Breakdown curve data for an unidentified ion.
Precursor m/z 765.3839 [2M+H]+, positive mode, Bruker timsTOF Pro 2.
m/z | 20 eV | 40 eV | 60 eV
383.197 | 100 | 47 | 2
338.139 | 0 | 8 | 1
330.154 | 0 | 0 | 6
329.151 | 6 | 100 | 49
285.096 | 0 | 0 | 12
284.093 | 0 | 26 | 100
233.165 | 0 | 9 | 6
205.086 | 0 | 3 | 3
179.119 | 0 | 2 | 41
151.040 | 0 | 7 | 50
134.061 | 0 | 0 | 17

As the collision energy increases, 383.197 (C22H27N2O4+) gives way to 284.093 (C16H14NO4+) as the dominant ion.
{"fragments": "383.197 C22H27N2O4+, 329.151 C18H21N2O4+, 284.093 C16H14NO4+, 179.119 C10H15N2O+, 151.040 C8H7O3+, 134.061 C8H8NO+", "formula": "C22H26N2O4", "smiles": "CCNC(=O)c1ccc(C)c(NC(=O)c2ccc(OC)cc2OCC2CC2)c1"}
